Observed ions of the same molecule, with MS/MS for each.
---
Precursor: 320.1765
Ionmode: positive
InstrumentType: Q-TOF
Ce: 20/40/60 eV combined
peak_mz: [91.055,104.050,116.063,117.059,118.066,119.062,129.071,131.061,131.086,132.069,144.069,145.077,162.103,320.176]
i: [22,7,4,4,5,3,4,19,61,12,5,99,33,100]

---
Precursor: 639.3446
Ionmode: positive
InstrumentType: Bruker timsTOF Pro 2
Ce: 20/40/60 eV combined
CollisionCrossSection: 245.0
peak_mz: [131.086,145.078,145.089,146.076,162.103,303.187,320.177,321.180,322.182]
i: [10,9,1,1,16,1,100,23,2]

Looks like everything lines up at 319.1692 from 320.1765 as [M+H]+, 319.1687 from 639.3446 as [2M+H]+ neutral.
FORMULA: C20H21N3O
FRAGMENTS: from the [M+H]+ precursor, 162.103 C9H12N3+; 145.077 C9H9N2+; 131.086 C10H11+; 131.061 C8H7N2+; 91.055 C7H7+
SMILES: C1(C(=O)NCCc2c[nH]c3ncccc23)CCCc2ccccc21
